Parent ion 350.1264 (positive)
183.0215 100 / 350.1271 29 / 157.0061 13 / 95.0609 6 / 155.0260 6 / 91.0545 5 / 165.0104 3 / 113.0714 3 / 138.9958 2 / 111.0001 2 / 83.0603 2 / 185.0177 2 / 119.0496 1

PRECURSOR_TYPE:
[M+H]+
Anyone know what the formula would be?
C17H20ClN3O3
What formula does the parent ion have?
C17H21ClN3O3+
Structure, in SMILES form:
Cn1nccc1C1OCCC1NCc1cc(Cl)c2c(c1)OCCO2
Common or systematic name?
(2S,3S)-N-[(8-chloro-2,3-dihydro-1,4-benzodioxin-6-yl)methyl]-2-(1-methyl-1H-pyrazol-5-yl)oxolan-3-amine
Instrument:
Bruker timsTOF Pro 2
CE:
20/40/60 eV combined
CCS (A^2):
200.3
